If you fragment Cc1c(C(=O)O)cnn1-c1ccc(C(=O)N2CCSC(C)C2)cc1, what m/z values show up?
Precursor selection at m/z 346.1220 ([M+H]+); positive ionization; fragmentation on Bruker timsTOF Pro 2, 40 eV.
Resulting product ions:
**> 30 %** 229.0616 [C12H9N2O3+]
**5–30 %** 155.0611 [C10H7N2+]	201.0664 [C11H9N2O2+]
**≤ 5 %** 118.0533
